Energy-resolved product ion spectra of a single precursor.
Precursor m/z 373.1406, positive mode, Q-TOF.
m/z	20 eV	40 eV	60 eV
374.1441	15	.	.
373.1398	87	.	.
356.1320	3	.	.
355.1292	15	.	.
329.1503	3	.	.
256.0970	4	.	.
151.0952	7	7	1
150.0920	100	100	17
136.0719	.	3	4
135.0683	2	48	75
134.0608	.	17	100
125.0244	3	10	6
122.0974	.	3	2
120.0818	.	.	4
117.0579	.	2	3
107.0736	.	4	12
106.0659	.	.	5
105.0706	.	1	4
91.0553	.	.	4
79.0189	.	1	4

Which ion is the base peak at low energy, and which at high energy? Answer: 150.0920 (C9H12NO+) and 134.0608 (C8H8NO+), respectively.
Which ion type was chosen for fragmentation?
[M+H]+
Fragmentation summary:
355.1292 C19H19N2O5+, 150.0920 C9H12NO+, 135.0683 C8H9NO+, 134.0608 C8H8NO+, 125.0244 C6H5O3+, 107.0736 C7H9N+
Anyone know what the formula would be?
C19H20N2O6
Suggested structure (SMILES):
COc1ccc(C)cc1N1CC(C(=O)NCc2ccc(C(=O)O)o2)CC1=O
